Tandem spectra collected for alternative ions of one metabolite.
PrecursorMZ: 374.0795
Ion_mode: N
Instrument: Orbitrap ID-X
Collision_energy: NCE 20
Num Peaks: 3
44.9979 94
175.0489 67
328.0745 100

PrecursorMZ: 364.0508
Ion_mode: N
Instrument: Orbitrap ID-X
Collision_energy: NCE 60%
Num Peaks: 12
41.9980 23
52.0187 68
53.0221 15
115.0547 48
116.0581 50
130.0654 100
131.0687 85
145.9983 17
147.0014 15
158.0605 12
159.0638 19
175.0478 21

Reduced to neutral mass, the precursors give 329.0813 from 374.0795 as [M+HCOO]-, 329.0814 from 364.0508 as [M+Cl]-.
Q: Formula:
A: C14H14F3N3OS
Q: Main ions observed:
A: from the [M+HCOO]- precursor, 328.0745 C14H13F3N3OS-; 175.0489 C7H6F3N2-
Q: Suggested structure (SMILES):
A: O=C(NCCn1nc(C(F)(F)F)cc1C1CC1)c1ccsc1
